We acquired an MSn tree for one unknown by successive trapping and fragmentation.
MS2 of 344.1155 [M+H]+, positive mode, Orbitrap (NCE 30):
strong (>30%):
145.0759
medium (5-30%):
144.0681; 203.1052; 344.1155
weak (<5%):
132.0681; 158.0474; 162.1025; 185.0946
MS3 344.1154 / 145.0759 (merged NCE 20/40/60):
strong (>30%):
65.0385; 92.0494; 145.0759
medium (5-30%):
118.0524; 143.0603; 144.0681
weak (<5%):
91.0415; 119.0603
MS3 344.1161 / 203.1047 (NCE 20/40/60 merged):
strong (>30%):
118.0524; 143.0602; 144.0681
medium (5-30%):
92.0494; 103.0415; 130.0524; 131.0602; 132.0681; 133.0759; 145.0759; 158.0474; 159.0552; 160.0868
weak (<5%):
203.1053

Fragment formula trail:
C18H19ClN3O2+, minus C9H10ClNO2 gives C9H9N2+
C18H19ClN3O2+, minus C7H6ClO gives C11H13N3O+
- Formula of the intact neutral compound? C18H18ClN3O2
- Annotation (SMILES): Cc1cc(Cl)ccc1OCC(=O)NCCc1nc2ccccc2[nH]1
